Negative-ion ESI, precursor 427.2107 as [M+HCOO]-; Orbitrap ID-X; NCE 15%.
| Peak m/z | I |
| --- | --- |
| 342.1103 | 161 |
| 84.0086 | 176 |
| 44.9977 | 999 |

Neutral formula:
C20H26N6O2
Translate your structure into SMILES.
COc1ccc(CNCC2CC(O)CN2c2cc(N(C)C)ncn2)cc1C#N
